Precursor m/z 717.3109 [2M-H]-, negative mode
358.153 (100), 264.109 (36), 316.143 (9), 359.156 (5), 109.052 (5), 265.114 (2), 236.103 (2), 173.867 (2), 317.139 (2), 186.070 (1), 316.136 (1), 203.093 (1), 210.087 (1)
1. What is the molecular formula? C17H21N5O4
2. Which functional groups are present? amide; alcohol; benzene ring; pyrrolidine
3. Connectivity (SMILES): CC(=O)N1CC(O)CC1C(=O)NCc1nc(COc2ccccc2)n[nH]1
4. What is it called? (2R,4R)-1-acetyl-4-hydroxy-N-{[3-(phenoxymethyl)-1H-1,2,4-triazol-5-yl]methyl}pyrrolidine-2-carboxamide
5. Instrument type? Bruker timsTOF Pro 2
6. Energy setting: 40 eV
7. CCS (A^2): 258.9
